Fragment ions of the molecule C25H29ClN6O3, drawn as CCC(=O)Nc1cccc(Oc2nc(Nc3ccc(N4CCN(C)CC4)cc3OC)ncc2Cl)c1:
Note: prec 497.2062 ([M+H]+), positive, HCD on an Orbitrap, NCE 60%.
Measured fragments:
INTENSE (above 30% of base peak): 191.1180,149.0835,71.0729,70.0650,58.0651 | MODERATE (5-30%): 352.0961,350.0804,261.0545,259.0389,162.0914,148.0757,136.0757,110.0599,72.0807,57.0335,56.0494
